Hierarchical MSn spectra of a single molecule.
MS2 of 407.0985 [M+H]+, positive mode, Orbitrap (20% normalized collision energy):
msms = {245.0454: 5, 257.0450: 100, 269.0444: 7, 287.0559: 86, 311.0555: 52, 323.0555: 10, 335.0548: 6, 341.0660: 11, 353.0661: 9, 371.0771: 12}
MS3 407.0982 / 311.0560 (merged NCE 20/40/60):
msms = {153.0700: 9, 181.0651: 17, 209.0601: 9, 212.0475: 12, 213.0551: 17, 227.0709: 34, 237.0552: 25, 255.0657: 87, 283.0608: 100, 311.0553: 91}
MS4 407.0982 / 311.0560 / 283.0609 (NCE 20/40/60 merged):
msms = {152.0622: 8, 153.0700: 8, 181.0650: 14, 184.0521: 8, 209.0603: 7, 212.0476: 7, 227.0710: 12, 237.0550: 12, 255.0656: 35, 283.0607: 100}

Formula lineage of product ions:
C19H19O10+, minus C2H8O4 gives C17H11O6+, minus CO gives C16H11O5+
FORMULA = C19H18O10
CLASS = Benzopyrans / 1-benzopyrans
SMILES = O=c1c2cc(O)ccc2oc2c(C3OC(CO)C(O)C(O)C3O)c(O)cc(O)c12
NAME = Lancerin
REPORTED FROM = Polygala tenuifolia, Polygala caudata, Tripterospermum lanceolatum, Polygala sibirica
